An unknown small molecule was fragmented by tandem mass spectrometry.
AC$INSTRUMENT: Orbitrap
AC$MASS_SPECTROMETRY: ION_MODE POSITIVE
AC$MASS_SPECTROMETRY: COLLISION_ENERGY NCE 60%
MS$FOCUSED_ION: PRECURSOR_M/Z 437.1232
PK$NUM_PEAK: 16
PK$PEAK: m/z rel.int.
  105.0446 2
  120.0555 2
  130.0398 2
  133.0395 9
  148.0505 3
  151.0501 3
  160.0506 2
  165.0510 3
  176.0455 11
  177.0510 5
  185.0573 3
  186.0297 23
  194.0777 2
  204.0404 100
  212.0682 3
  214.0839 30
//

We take [M+H]+, so the intact neutral weighs 437.1232 - 1.0073 = 436.1159 Da.
Mass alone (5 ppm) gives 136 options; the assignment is C20H16F4N4O3, error +0.2 ppm, RDBE 13.
Fragment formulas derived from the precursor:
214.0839 C11H11F3N+, loss of C9H6FN3O3
204.0404 C9H6N3O3+, loss of C11H11F4N
186.0297 C9H4N3O2+, loss of C11H13F4NO
177.0510 C11H7F2+, loss of C9H10F2N4O3
176.0455 C8H6N3O2+, loss of C12H11F4NO
148.0505 C7H6N3O+, loss of C13H11F4NO2
Matched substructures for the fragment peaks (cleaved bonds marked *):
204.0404 *C(=O)c1cc(C)c2c(=O)[nH]c(=O)[nH]c2n1
176.0455 *c1cc(C)c2c(=O)[nH]c(=O)[nH]c2n1
Formula C20H16F4N4O3 - structure Cc1cc(C(=O)N2CCC(F)(c3cccc(C(F)(F)F)c3)C2)nc2[nH]c(=O)[nH]c(=O)c12.
